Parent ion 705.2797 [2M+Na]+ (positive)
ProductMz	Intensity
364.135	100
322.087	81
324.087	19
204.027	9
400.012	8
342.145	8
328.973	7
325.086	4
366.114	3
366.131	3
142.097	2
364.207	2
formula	C20H23NO2S
fragments	364.135 C20H23NNaO2S+; 322.087 C17H17NNaO2S+
smiles	CC(C)S(=O)c1ccc(C(=O)N2CCC(c3ccccc3)C2)cc1
name	3-phenyl-1-[4-(propane-2-sulfinyl)benzoyl]pyrrolidine
instrument	Bruker timsTOF Pro 2
collision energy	20/40/60 eV combined
ccs	280.7
